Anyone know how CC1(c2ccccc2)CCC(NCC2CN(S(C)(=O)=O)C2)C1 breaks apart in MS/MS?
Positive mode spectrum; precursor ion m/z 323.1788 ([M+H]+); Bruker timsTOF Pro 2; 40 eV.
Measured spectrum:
|| m/z || intensità || assegnazione ||
|| 79.055 || 44 || C6H7+ ||
|| 81.071 || 253 || C6H9+ ||
|| 91.055 || 1000 || C7H7+ ||
|| 105.071 || 88 || C8H9+ ||
|| 115.055 || 38 || C9H7+ ||
|| 117.071 || 353 || C9H9+ ||
|| 159.117 || 87 || C12H15+ ||
|| 165.070 || 45 ||  ||
|| 188.144 || 56 || C13H18N+ ||
|| 323.179 || 49 || C17H27N2O2S+ ||
CCS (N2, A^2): 179.7
